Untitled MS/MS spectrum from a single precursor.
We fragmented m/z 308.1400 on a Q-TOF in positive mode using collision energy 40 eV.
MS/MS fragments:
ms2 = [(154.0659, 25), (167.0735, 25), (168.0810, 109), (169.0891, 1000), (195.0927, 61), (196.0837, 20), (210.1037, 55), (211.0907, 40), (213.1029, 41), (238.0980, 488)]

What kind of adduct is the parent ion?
[M+H]+
Formula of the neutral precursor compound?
C18H17N3O2
What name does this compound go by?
2-cyclopropyl-4-[3-(oxolan-3-yl)-1,2,4-oxadiazol-5-yl]quinoline
Annotation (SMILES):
c1ccc2c(-c3nc(C4CCOC4)no3)cc(C3CC3)nc2c1
